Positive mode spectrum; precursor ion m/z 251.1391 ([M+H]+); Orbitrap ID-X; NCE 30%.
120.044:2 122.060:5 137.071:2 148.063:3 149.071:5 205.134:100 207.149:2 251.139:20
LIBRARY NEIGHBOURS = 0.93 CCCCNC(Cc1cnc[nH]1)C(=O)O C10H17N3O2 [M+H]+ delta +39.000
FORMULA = C13H18N2O3
RDBE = 6
SMILES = Cc1cncc(C(=O)NC(CC(C)C)C(=O)O)c1
